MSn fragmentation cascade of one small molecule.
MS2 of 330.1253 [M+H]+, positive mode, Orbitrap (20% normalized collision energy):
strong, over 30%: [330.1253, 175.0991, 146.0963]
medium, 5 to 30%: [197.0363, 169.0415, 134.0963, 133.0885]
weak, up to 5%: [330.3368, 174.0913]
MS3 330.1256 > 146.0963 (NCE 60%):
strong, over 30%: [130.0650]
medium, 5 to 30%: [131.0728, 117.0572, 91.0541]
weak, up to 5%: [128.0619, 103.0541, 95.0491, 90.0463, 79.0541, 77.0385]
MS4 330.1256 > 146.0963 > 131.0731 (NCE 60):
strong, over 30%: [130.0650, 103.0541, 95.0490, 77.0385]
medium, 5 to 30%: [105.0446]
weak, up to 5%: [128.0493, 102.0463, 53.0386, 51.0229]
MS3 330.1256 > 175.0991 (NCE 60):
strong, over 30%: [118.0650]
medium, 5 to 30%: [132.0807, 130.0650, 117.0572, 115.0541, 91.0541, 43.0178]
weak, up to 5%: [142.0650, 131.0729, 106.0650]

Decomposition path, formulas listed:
C19H21ClNO2+ -(C9H9ClO2)-> C10H12N+ -(CH3)-> C9H9N+
C19H21ClNO2+ -(C8H8ClO)-> C11H13NO+
Formula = C19H20ClNO2
Smiles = Cc1cc(OCC(=O)N2c3ccccc3CC2C)cc(C)c1Cl
